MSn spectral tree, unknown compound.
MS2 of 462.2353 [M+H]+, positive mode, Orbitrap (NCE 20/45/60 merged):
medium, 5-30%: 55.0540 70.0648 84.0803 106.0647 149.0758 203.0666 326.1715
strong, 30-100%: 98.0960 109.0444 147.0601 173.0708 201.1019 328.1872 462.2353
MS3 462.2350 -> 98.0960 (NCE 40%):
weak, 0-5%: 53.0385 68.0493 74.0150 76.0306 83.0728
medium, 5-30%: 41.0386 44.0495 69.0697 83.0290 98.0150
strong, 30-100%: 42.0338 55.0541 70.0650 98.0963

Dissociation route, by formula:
C28H30F2N3O+ -(C22H18F2N2O)-> C6H12N+
formula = C28H29F2N3O
class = Benzenoids > Benzene and substituted derivatives > Diphenylmethanes
smiles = O=c1[nH]c2ccccc2n1C1CCN(CCCC(c2ccc(F)cc2)c2ccc(F)cc2)CC1
name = pimozide
